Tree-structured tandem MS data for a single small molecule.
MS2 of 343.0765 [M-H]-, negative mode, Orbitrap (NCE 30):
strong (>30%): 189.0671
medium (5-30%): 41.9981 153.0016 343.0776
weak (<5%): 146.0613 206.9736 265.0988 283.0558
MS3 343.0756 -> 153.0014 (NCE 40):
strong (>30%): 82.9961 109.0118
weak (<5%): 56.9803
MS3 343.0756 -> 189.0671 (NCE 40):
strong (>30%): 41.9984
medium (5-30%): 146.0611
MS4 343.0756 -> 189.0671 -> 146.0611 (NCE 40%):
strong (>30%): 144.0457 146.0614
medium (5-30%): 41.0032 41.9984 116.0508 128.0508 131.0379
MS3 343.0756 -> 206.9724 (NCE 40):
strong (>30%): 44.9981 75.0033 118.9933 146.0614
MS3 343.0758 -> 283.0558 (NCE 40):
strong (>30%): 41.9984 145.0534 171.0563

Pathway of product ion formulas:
C17H15N2O4S- -(C10H10N2O2)-> C7H5O2S-
C17H15N2O4S- -(C7H6O2S)-> C10H9N2O2- -(CHNO)-> C9H8NO-
C17H15N2O4S- -(C2H4O2)-> C15H11N2O2S-
FORMULA	C17H16N2O4S
SMILES	O=C(O)CC(NC(=O)c1ccc2c(c1)CCC(=O)N2)c1cccs1
